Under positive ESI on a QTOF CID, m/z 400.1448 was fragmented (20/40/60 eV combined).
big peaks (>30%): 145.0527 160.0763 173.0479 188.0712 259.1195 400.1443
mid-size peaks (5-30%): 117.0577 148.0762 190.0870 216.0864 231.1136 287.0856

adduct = [M+H]+
formula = C19H21N5O3S
name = 4-[1-(4-methoxyphenyl)-5-methyl-1H-1,2,3-triazole-4-carbonyl]-3-(4-methyl-1,3-thiazol-2-yl)morpholine
smiles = COc1ccc(-n2nnc(C(=O)N3CCOCC3c3nc(C)cs3)c2C)cc1
